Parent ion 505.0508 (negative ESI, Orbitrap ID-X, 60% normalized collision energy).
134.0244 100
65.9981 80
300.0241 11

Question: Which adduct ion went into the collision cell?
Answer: [M+Cl]-
Question: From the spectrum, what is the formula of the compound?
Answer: C20H12F6N4O3
Question: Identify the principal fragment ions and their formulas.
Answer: 134.0244 C7H4NO2-, 65.9981 C3NO-
Question: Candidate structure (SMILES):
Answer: O=C(Nc1cnn(Cc2ccc(C(F)(F)F)cc2C(F)(F)F)c1)c1cc(-c2ccco2)on1
Question: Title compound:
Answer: Ceapin-A7
